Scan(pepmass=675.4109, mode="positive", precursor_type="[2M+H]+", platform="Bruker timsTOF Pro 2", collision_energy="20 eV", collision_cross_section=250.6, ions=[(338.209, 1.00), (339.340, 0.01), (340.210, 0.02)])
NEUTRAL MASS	337.2015
FORMULA	C18H23N7
